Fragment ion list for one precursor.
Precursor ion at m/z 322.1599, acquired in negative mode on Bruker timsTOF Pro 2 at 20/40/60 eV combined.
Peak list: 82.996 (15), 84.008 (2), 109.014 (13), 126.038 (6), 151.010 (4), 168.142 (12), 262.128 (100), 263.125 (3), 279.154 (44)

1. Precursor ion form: [M-H]-
2. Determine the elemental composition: C16H25N3O2S
3. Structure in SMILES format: CC1CCC(C)(NC(=O)CC(NC(N)=O)c2cccs2)CC1
